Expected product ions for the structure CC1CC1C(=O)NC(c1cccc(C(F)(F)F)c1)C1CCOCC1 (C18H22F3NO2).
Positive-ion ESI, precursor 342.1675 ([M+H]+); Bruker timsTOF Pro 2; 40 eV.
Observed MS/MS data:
abundant [> 30 %]: m/z 159.0423 [C8H6F3+]
less abundant [5–30 %]: m/z 83.0502 [C5H7O+], 100.0767 [C5H10NO+], 153.0517, 173.0580 [C9H8F3+], 177.0516, 179.0677, 185.0584 [C10H8F3+], 197.0582 [C11H8F3+], 199.0735 [C11H10F3+], 213.0892 [C12H12F3+], 225.0895 [C13H12F3+]
low abundance [≤ 5 %]: m/z 156.0937 [C12H12+], 183.0425 [C10H6F3+], 205.0835, 210.0662 [C12H9F3+]
